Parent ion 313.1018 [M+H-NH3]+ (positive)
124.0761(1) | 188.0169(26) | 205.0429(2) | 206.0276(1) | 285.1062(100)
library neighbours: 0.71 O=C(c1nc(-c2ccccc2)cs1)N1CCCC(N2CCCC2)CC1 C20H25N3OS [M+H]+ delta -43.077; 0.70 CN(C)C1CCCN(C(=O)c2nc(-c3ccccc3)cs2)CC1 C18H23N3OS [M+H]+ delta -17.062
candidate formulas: C15H24NO3PS (-1.2 ppm), C17H19N3O2S (+3.9 ppm), C11H19ClF3N5O (-5.9 ppm), C14H20F5NS (-7.9 ppm), C18H20NO3P (+9.1 ppm); 52 CHNOPSFCl formulas within 10 ppm
formula: C17H19N3O2S
smiles: NC(=O)C1(NC(=O)c2csc(-c3ccccc3)n2)CCCCC1
instrument: Bruker timsTOF Pro 2
collision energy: 20 eV
ccs: 177.5
